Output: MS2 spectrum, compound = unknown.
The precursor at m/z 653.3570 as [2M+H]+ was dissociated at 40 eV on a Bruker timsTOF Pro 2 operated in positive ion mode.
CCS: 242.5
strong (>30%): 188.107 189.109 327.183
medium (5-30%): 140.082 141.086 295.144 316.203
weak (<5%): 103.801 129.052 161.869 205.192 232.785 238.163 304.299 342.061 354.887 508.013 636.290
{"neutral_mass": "326.1743", "precursor_ion": "C36H45N8O4+", "fragments": "327.183 C18H23N4O2+, 188.107 C12H14NO+, 140.082 C6H10N3O+", "formula": "C18H22N4O2", "smiles": "Cc1cccc(C2CCCN2C(=O)NCc2nc(C3CC3)no2)c1"}
